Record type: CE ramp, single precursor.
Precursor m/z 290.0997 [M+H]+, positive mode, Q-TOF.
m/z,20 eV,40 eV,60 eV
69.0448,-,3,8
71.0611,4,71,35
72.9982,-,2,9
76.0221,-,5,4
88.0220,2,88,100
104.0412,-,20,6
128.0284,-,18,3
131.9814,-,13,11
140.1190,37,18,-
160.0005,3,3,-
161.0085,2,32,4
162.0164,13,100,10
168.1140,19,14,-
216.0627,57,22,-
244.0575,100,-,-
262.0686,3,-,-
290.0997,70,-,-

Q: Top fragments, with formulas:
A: 244.0575 C9H14N3OS2+, 216.0627 C8H14N3S2+, 162.0164 C4H8N3S2+, 128.0284 C4H6N3S+
Q: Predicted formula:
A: C11H19N3O2S2
Q: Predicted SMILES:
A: C(=O)(OCC)C(CCC)Sc1nnc(N(C)C)s1
